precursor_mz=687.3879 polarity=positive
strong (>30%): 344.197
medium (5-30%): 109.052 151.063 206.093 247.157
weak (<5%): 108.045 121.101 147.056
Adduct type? [2M+H]+
Molecule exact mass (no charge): 343.1896
Anyone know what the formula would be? C19H25N3O3
Exercise: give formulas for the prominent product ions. 344.197 C19H26N3O3+, 206.093 C10H12N3O2+, 147.056 C8H7N2O+, 121.101 C9H13+, 108.045 C6H6NO+
Any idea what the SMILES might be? Cc1nnc(COc2ccc(NC(=O)CCC3CCCCC3)cc2)o1
Library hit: 3-cyclohexyl-N-{4-[(5-methyl-1,3,4-oxadiazol-2-yl)methoxy]phenyl}propanamide
Instrument: Bruker timsTOF Pro 2
Collision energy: 20/40/60 eV combined
Collision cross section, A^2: 266.1
